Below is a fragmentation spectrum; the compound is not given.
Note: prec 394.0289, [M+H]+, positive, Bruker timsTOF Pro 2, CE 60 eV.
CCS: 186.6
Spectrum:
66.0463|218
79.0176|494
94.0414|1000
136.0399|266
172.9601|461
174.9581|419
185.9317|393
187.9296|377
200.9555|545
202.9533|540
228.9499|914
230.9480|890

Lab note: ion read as [M+H]+, so M = 394.0289 - 1.0073 = 393.0216 Da.
Elemental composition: C17H16BrNO5, +1.1 ppm, RDBE 10.
Given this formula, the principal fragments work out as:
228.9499 C8H6BrO3+, loss of C9H11NO2
200.9555 C7H6BrO2+, loss of C10H11NO3
172.9601 C6H6BrO+, loss of C11H11NO4
136.0399 C7H6NO2+, loss of C10H11BrO3
94.0414 C6H6O+, loss of C11H11BrNO4
79.0176 C5H3O+, loss of C12H14BrNO4
66.0463 C5H6+, loss of C12H11BrNO5
Fragmentation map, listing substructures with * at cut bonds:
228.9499 *Oc1c(Br)cc(C(*)=O)cc1OC
200.9555 *Oc1c(Br)cc(*)cc1OC
136.0399 *Nc1ccc2c(c1)OCO2
Solution: N-(1,3-dioxaindan-5-yl)-3-bromo-4-ethoxy-5-methoxybenzamide (C17H16BrNO5), SMILES CCOc1c(Br)cc(C(=O)Nc2ccc3c(c2)OCO3)cc1OC.
